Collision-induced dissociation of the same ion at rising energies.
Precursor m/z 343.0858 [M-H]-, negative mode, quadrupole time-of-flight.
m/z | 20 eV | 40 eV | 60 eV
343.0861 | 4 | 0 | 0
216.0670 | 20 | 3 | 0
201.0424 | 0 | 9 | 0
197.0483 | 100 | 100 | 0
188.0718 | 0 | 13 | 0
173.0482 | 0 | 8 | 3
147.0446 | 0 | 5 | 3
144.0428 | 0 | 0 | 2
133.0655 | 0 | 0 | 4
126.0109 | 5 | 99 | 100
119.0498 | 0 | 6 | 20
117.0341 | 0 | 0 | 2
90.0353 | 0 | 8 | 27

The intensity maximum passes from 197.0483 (C9H10ClN2O-) at low energy to 126.0109 (C6H5ClN-) at high energy.
1. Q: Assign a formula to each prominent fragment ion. 216.0670 C12H10NO3-, 197.0483 C9H10ClN2O-, 188.0718 C11H10NO2-, 126.0109 C6H5ClN-, 119.0498 C8H7O-, 90.0353 C6H4N-
2. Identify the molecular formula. C18H17ClN2O3
3. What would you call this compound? N-(2-chlorophenyl)-2-[1-(2,3-dihydro-1-benzofuran-3-yl)-N-methylformamido]acetamide
4. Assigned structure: CN(CC(=O)Nc1ccccc1Cl)C(=O)C1COc2ccccc21
